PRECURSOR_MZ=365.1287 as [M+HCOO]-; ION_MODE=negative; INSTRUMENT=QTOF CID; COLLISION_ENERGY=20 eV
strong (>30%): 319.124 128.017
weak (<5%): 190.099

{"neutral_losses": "CH2O2 (formic acid from the adduct) to 319.124", "formula": "C15H20N4O2S", "name": "3-(4,5-dimethyl-2-oxo-2,3-dihydro-1,3-thiazol-3-yl)-N-{2-[(pyridin-2-yl)amino]ethyl}propanamide", "smiles": "n1ccccc1NCCNC(=O)CCn1c(C)c(C)sc1=O"}
